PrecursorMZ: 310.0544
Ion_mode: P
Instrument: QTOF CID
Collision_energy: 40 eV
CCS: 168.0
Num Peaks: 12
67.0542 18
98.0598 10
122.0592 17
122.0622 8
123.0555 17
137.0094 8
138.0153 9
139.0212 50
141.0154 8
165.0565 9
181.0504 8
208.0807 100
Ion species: [M+Na]+
MolecularFormula: C12H17NO3S2
SMILES: Cc1sc(C(=O)N2CCCC2)cc1CS(C)(=O)=O
